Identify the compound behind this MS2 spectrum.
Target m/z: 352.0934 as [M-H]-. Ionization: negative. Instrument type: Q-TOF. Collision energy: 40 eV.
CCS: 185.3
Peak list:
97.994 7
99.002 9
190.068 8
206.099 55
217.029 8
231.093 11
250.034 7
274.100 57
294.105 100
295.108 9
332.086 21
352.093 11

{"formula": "C16H17F2N3O2S", "smiles": "CC(C)(C)CC(=O)Nc1c(F)cc(C(=O)Nc2nccs2)cc1F"}
